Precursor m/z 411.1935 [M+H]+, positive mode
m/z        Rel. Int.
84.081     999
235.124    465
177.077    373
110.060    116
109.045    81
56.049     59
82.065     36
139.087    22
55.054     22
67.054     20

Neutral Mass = 410.1867
Formula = C21H23FN6O2
Precursor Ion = C21H24FN6O2+
Fragments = 235.124 C13H16FN2O+, 177.077 C8H9N4O+, 84.081 C5H10N+
Rdbe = 13
Groups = urea, benzene ring, piperidine, pyrazole, pyrimidine, aryl fluoride
Smiles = Cn1cc(-c2cnc(OC3CCN(C(=O)NCc4ccc(F)cc4)CC3)nc2)cn1
Instrument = Orbitrap ID-X
Collision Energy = 30% (normalized)
